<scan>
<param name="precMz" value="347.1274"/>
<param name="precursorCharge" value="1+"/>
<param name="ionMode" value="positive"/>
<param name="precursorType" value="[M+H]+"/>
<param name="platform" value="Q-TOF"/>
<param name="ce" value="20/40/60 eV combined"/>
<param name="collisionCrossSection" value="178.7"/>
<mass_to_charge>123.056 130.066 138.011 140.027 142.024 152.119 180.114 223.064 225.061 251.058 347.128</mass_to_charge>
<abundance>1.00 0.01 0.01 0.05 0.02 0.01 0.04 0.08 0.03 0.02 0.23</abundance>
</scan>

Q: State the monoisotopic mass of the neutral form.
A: 346.1197
Q: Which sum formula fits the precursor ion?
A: C17H20ClN4O2+
Q: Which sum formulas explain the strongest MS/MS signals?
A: 223.064 C11H12ClN2O+, 180.114 C9H14N3O+, 140.027 C7H7ClN+, 123.056 C6H7N2O+
Q: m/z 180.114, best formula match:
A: C9H14N3O+
Q: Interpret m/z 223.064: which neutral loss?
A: C6H8N2O
Q: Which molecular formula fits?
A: C17H19ClN4O2
Q: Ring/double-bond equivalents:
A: 10
Q: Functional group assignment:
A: amide; lactam; benzene ring; pyrazole; aryl chloride
Q: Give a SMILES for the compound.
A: Clc1ccccc1N1CCC(N(C)C(=O)c2cc(C)nn2C)C1=O
Q: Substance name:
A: N-[1-(2-chlorophenyl)-2-oxopyrrolidin-3-yl]-N,1,3-trimethyl-1H-pyrazole-5-carboxamide
